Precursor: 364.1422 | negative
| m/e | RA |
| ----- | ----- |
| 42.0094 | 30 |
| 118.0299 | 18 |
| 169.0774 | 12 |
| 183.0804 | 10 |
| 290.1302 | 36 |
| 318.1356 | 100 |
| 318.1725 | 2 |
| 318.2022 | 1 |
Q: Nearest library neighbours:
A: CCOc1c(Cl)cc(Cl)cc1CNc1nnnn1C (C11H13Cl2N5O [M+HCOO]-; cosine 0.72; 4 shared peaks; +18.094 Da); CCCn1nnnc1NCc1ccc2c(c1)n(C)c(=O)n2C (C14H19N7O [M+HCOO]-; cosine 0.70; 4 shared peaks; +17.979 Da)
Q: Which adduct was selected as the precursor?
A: [M+HCOO]-
Q: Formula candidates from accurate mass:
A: C18H17N5O (+2.2 ppm), C10H18F5N5O (+2.7 ppm), C18H25NS2 (+3.6 ppm); 18 CHNOPSFCl formulas within 5 ppm
Q: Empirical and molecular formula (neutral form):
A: C18H17N5O
Q: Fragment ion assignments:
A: 318.1356 C18H16N5O-
Q: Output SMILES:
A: COc1ccc(-n2nnnc2-c2c[nH]c3c(C)c(C)ccc23)cc1
Q: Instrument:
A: Orbitrap ID-X
Q: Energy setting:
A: NCE 15/20/60 merged
